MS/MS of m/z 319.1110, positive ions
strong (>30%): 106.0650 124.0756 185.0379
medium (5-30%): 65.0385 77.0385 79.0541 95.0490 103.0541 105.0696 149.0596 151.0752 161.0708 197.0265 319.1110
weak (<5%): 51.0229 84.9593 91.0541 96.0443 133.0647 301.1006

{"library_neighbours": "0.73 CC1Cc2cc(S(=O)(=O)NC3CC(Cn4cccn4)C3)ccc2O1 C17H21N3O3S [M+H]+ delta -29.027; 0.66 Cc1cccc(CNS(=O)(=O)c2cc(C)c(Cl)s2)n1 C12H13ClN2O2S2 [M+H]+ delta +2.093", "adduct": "[M+H]+", "neutral_mass": "318.1038", "candidate_formulas": "C16H18N2O3S (-0.3 ppm), C8H20ClFN6O2S (-1.2 ppm), C14H20FO5P (+1.5 ppm), C13H22ClF3OS (+1.7 ppm), C10H24Cl2N4OS (-3.3 ppm); 33 CHNOPSFCl formulas within 5 ppm", "formula": "C16H18N2O3S", "fragments": "197.0265 C9H9O3S+; 185.0379 C7H9N2O2S+; 106.0650 C7H8N+; 105.0696 C8H9+; 103.0541 C8H7+; 79.0541 C6H7+; 77.0385 C6H5+; 65.0385 C5H5+", "rdbe": "9", "groups": "sulfonamide, benzene ring, pyridine", "smiles": "Cc1cccnc1CNS(=O)(=O)c1ccc2c(c1)CC(C)O2", "instrument": "Orbitrap ID-X, MSn scans merged into one pseudo-MS2", "collision_energy": "NCE 20/30/40/60 merged"}
